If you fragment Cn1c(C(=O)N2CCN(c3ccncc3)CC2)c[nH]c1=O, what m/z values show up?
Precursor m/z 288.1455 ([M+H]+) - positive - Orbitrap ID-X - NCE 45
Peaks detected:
major:
164.118 [C9H14N3+],121.076 [C7H9N2+],194.093 [C9H12N3O2+],288.146 [C14H18N5O2+],70.065 [C4H8N+],125.035 [C5H5N2O2+]
moderate:
95.060 [C5H7N2+],152.082 [C7H10N3O+],107.060 [C6H7N2+],150.066 [C7H8N3O+],93.057,162.103 [C9H12N3+],151.050 [C7H7N2O2+],56.049 [C3H6N+],82.065 [C5H8N+],125.071
